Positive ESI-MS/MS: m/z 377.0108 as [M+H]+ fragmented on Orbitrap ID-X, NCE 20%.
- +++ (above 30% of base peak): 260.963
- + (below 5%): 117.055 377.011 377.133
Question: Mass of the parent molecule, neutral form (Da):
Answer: 376.0032
Question: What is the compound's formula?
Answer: C11H13IN4O3
Question: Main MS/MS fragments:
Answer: 260.963 C6H6IN4+
Question: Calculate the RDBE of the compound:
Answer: 7
Question: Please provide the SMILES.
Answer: Nc1ncnc2c1c(I)cn2C1CC(O)C(CO)O1
